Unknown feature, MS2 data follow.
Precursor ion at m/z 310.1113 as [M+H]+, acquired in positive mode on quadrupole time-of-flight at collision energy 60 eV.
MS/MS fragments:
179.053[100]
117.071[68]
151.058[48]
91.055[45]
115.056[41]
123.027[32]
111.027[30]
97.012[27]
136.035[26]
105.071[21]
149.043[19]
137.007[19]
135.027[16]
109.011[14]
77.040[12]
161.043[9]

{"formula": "C15H19NO4S", "groups": "carboxylic acid, amide, morpholine, thiophene", "smiles": "CC1CCc2c(C(=O)N3CCOC(C(=O)O)C3)csc2C1"}
